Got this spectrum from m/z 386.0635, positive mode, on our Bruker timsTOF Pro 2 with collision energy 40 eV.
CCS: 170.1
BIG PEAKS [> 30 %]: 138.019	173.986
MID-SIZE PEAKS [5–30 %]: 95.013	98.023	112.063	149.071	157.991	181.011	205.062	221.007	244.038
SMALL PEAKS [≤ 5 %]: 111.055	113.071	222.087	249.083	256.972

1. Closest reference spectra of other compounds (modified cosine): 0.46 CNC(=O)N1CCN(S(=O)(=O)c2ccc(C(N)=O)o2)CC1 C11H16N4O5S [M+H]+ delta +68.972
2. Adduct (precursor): [M+H]+
3. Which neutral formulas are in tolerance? C12H12ClF4N5O3 (-0.7 ppm), C12H14F3N3O6S (+1.8 ppm), C17H20ClNO3S2 (-2.8 ppm), C8H16F4N5O4PS (-9.0 ppm); 179 CHNOPSFCl formulas within 10 ppm
4. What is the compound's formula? C12H14F3N3O6S
5. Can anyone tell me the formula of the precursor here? C12H15F3N3O6S+
6. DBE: 6
7. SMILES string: NC(=O)c1ccc(S(=O)(=O)N2CCN(C(=O)OCC(F)(F)F)CC2)o1
8. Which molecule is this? 2,2,2-trifluoroethyl 4-[(5-carbamoylfuran-2-yl)sulfonyl]piperazine-1-carboxylate
